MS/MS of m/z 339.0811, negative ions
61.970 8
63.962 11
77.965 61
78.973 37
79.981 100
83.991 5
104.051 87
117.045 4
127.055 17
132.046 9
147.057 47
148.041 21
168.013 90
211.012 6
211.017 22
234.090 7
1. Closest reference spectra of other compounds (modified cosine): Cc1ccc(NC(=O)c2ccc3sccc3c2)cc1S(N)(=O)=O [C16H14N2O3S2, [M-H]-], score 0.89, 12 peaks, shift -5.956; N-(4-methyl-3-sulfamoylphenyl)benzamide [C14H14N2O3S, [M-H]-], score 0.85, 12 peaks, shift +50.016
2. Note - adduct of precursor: [M-H]-
3. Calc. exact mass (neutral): 340.0882
4. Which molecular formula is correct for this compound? C18H16N2O3S
5. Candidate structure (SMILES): Cc1ccc(NC(=O)c2ccc3ccccc3c2)cc1S(N)(=O)=O
6. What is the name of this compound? N-(4-methyl-3-sulfamoylphenyl)naphthalene-2-carboxamide
7. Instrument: Bruker timsTOF Pro 2
8. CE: 60 eV
9. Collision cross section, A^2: 184.5
